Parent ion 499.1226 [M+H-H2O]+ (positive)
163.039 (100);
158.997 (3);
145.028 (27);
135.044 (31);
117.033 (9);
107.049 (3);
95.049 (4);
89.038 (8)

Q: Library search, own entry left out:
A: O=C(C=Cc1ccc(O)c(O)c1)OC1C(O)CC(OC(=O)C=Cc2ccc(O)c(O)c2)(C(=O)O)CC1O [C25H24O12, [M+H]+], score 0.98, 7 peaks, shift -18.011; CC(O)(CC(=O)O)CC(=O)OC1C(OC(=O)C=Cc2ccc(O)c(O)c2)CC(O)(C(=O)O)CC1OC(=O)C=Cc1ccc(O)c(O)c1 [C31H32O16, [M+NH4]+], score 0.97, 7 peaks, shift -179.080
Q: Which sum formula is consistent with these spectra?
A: C25H24O12
Q: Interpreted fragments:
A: 163.039 C9H7O3+, 145.028 C9H5O2+, 135.044 C8H7O2+
Q: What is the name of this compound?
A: Dicaffeoylquinic acid
Q: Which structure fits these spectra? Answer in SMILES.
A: C(=O)(O)C1(O)CC(OC(=O)C=Cc2ccc(O)c(O)c2)C(O)C(OC(=O)C=Cc2ccc(O)c(O)c2)C1
Q: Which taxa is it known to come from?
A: Ipomoea batatas, Solidago canadensis, Pyrus communis and 44 more
Q: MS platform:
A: Orbitrap ID-X
Q: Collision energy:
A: 60% (normalized)
